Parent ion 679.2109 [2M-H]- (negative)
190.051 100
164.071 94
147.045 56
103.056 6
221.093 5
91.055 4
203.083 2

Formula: C15H20N2O5S
Smiles: CN(C(=O)NC(Cc1ccccc1)C(=O)O)C1CCS(=O)(=O)C1
Instrument: Bruker timsTOF Pro 2
Collision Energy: 60 eV
Ccs: 248.5
